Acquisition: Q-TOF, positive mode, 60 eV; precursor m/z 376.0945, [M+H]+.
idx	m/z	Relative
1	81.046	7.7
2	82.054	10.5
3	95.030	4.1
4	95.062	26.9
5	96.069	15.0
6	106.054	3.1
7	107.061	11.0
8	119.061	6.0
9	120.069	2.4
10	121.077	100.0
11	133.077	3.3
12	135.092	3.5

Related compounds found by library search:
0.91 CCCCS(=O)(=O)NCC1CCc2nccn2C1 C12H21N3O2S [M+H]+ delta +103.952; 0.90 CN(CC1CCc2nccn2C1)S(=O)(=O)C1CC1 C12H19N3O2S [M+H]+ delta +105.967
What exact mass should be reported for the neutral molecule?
375.0864
Possible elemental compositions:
C15H16F3N3O3S (+2.1 ppm), C20H13F4NO2 (-2.7 ppm), C12H14F5N3O5 (+5.0 ppm); 138 CHNOPSFCl formulas within 10 ppm
Assigned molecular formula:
C15H16F3N3O3S
Identify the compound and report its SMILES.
O=S(=O)(NCC1CCc2nccn2C1)c1ccccc1OC(F)(F)F
